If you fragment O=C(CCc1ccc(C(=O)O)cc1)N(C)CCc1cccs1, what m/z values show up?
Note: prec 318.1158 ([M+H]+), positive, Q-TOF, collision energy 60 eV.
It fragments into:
         质荷比     相对强度 [%]           归属
      67.055           11
      77.039           57        C6H5+
      79.055           18        C6H7+
      85.011            6       C4H5S+
      91.055            6        C7H7+
     103.055           37        C8H7+
     105.070           28        C8H9+
     107.050           30       C7H7O+
     109.011            2       C6H5S+
     111.027          100       C6H7S+
     131.050           19       C9H7O+
     135.044           14      C8H7O2+
